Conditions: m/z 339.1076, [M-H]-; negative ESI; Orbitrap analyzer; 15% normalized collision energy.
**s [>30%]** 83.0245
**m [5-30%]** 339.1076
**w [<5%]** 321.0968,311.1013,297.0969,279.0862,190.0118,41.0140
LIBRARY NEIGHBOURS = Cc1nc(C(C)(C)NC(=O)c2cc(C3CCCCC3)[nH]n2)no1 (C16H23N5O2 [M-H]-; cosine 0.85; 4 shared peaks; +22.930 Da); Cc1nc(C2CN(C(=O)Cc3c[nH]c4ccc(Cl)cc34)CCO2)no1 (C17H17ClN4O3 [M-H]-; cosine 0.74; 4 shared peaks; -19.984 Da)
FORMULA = C15H15F3N4O2
PRECURSOR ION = C15H14F3N4O2-
SMILES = C1CCCC1(NC(=O)c1ccc(C(F)(F)F)nc1)c1noc(C)n1
